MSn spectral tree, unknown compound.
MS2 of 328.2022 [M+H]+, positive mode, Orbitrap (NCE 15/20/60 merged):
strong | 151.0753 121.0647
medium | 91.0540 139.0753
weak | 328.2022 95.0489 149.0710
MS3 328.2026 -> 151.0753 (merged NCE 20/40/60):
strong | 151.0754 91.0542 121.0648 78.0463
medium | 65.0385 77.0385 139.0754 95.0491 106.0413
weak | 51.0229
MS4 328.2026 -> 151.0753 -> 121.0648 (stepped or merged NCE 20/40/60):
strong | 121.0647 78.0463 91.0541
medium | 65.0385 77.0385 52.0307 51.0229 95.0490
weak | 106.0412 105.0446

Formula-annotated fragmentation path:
C19H26N3O2+ -(C10H15N3)-> C9H11O2+ -(CH2O)-> C8H9O+
{"formula": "C19H25N3O2", "smiles": "COc1ccc(CN2CCN(Cc3ccncc3)CC2)c(OC)c1"}
